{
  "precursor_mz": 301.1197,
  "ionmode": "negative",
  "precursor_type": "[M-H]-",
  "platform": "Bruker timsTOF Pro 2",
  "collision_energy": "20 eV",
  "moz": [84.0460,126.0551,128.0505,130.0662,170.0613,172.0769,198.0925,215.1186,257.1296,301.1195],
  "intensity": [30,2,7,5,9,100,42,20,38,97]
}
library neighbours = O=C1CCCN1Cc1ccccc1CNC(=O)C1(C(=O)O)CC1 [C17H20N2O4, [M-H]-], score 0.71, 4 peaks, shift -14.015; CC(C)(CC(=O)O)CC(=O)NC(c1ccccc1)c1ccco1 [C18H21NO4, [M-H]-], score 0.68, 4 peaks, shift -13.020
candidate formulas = C16H18N2O4 (+1.1 ppm), C9H18N8O2S (-1.2 ppm), C17H19FN2S (+5.6 ppm), C16H19ClN4 (-9.4 ppm); 41 CHNOPSFCl formulas within 10 ppm
formula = C16H18N2O4
neutral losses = CO2 (carbon dioxide) to 257.1296
smiles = CC(=O)N1CCC(NC(=O)C2(C(=O)O)CC2)c2ccccc21
